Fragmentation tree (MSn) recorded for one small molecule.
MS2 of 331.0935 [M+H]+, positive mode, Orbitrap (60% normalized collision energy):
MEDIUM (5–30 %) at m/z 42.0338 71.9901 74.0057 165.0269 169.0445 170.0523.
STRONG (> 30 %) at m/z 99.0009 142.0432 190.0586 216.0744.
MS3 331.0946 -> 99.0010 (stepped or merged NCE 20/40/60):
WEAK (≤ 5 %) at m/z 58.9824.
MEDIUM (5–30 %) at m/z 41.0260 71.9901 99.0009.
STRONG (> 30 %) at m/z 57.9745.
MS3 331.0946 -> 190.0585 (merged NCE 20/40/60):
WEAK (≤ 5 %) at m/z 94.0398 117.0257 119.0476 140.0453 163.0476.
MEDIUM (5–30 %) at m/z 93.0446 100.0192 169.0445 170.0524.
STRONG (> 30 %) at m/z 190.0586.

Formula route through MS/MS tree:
C12H14F3N6S+ -(C9H11F3N4)-> C3H3N2S+
C12H14F3N6S+ -(C5H7N3S)-> C7H7F3N3+
Determine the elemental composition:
C12H13F3N6S
SMILES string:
Cc1nnc(N2CCN(c3nccc(C(F)(F)F)n3)CC2)s1
